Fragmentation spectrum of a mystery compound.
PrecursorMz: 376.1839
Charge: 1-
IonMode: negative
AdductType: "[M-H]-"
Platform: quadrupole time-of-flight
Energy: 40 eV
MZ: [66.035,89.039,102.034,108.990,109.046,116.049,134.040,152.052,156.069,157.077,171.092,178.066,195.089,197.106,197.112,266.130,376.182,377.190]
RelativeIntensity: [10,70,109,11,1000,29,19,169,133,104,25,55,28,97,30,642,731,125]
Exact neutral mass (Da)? 377.1903. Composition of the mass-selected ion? C23H23FN3O-. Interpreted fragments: 266.130 C16H16N3O-; 156.069 C10H8N2-; 152.052 C8H7FNO-; 109.046 C7H6F-; 102.034 C7H4N-. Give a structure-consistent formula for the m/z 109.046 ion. C7H6F-. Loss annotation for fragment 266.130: C7H7F. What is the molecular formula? C23H24FN3O. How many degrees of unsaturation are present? 13. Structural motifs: amide; tertiary amine; nitrile; benzene ring; piperidine; pyrrolidine; aryl fluoride. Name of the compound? N-{8-[(4-cyanophenyl)methyl]-8-azabicyclo[3.2.1]octan-3-yl}-4-fluoro-2-methylbenzamide. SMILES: c1(F)ccc(C(=O)NC2CC3CCC(C2)N3Cc2ccc(C#N)cc2)c(C)c1.
